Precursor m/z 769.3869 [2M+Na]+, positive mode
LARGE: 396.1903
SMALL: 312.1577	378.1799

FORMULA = C20H27N3O4
FRAGMENTS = 396.1903 C20H27N3NaO4+
NAME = 1-[2-(5-methyl-1,2,4-oxadiazol-3-yl)morpholin-4-yl]-2-[5-methyl-2-(propan-2-yl)phenoxy]propan-1-one
SMILES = Cc1ccc(C(C)C)c(OC(C)C(=O)N2CCOC(c3noc(C)n3)C2)c1
INSTRUMENT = Bruker timsTOF Pro 2
COLLISION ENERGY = 40 eV
CCS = 263.7
